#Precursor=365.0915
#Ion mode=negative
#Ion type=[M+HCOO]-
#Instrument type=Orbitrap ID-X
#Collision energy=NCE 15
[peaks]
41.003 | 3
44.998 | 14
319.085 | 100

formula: C16H17ClN2O3
precursor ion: C17H18ClN2O5-
fragments: 319.085 C16H16ClN2O3-
neutral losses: CH2O2 (formic acid from the adduct) to 319.085
groups: amide; benzene ring; aryl chloride
smiles: CC1(NC(=O)c2cc(-c3cccc(Cl)c3)no2)CCOCC1
